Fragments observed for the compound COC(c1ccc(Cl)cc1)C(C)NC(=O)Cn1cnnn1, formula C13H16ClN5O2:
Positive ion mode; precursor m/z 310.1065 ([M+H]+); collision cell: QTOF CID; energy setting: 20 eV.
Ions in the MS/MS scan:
[84.0573,2.1], [100.0513,32.0], [116.0615,2.6] C9H8+, [139.0308,2.5] C8H8Cl+, [145.0885,3.9] C10H11N+, [151.0304,14.6] C9H8Cl+, [168.0568,3.1] C9H11ClN+, [176.0256,4.2] C10H7ClN+, [180.0579,11.8] C10H11ClN+, [180.0635,2.8], [183.0575,4.1] C10H12ClO+, [193.0535,51.5], [205.0535,3.3], [222.0797,28.7], [250.0735,100.0]
